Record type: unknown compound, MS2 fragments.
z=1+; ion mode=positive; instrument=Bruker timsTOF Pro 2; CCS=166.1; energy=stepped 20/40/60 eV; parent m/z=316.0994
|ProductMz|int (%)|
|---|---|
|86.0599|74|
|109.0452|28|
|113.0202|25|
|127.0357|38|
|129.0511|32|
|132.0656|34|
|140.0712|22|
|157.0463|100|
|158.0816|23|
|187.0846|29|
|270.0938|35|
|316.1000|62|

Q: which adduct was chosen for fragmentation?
[M+H]+
What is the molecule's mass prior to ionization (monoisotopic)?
315.0918
Formula, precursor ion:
C14H16F2NO5+
Fragment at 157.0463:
C8H7F2O+
Neutral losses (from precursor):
CH2O2 (formic acid (or H2O + CO)) to 270.0938
Signature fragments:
109.0452 = fluorobenzyl
What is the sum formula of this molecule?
C14H15F2NO5
Substructure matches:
carboxylic acid; amide; benzene ring; morpholine; aryl fluoride
Structure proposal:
c1(OC(C)C(=O)N2CCOC(C(=O)O)C2)ccc(F)c(F)c1
